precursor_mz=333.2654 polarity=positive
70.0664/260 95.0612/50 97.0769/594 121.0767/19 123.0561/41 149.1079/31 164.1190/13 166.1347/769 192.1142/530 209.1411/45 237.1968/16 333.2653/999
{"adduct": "[M+H]+", "candidate_formulas": "C19H32N4O (+1.5 ppm), C19H40S2 (+3.0 ppm), C18H36O5 (+5.6 ppm); 9 CHNOPSFCl formulas within 10 ppm", "formula": "C19H32N4O", "fragments": "192.1142 C10H14N3O+; 166.1347 C9H16N3+; 97.0769 C5H9N2+; 95.0612 C5H7N2+; 70.0664 C4H8N+", "diagnostic_ions": "70.0664 = pyrrolinium (proline/pyrrolidine immonium)", "smiles": "C(C)(CC1CCCCC1)NC(=O)N1CCCC1Cc1ccnn1C", "instrument": "Bruker timsTOF Pro 2", "collision_energy": "20/40/60 eV combined", "ccs": "189.3"}
